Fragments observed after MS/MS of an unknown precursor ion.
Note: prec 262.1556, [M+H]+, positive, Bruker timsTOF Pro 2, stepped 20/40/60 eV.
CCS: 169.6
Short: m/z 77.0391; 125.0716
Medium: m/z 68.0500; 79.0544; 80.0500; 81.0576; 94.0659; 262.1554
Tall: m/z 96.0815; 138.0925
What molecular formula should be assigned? C14H19N3O2. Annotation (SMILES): CCc1cc(=O)n(Cc2ncc(C(C)(C)C)o2)cn1.
